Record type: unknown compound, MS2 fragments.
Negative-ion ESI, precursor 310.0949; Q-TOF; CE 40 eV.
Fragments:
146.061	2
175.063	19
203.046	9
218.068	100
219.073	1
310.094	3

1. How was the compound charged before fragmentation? [M-H]-
2. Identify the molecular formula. C15H13N5O3
3. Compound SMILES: Cc1cn2c3c(=O)[nH]c(=O)n(C)c3nc2n1-c1cccc(O)c1
